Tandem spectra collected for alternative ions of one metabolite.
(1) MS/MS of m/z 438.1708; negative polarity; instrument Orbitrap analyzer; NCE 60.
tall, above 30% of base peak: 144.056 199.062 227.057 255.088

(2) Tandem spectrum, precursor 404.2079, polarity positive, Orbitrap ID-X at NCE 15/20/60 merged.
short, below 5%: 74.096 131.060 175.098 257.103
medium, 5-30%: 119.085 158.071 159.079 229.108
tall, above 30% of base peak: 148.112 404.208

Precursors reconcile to 403.2014 from 438.1708 as [M+Cl]-, 403.2006 from 404.2079 as [M+H]+.
- Which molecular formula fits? C23H25N5O2
- Annotated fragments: from the [M+Cl]- precursor, 255.088 C13H11N4O2-; 199.062 C10H7N4O-; 144.056 C8H6N3-
- Output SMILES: C1C(C(=O)NCc2ccnc(-n3ccnc3)c2)CC(=O)N1c1c(C)cc(C)cc1C
